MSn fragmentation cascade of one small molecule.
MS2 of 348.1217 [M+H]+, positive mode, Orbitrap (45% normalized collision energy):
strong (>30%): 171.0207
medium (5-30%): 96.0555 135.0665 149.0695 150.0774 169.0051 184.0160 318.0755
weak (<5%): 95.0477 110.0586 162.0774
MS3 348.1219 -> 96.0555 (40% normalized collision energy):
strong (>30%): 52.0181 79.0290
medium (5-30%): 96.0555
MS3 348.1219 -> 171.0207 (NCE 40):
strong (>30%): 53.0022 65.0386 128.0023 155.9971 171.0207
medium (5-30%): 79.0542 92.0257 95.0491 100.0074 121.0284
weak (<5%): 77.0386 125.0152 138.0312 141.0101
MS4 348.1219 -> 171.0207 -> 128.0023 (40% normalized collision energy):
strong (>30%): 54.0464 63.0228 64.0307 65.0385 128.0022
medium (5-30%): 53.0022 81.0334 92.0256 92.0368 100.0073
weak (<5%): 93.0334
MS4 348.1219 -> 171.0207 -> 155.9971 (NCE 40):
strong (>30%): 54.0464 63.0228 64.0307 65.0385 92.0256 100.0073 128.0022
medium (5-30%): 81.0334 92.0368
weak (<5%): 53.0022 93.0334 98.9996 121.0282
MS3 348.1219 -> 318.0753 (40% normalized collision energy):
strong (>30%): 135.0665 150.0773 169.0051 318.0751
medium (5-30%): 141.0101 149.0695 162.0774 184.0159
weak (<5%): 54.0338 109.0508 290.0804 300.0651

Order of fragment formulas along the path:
C16H19ClN5O2+ -(C8H11N5)-> C8H8ClO2+ -(C2H3O)-> C6H5ClO+
C16H19ClN5O2+ -(C8H11N5)-> C8H8ClO2+ -(CH3)-> C7H5ClO2+
C16H19ClN5O2+ -(C2H6)-> C14H13ClN5O2+
FORMULA	C16H18ClN5O2
SMILES	CCOc1c(Cl)cc(CNc2ccc3nc(C)nn3n2)cc1OC
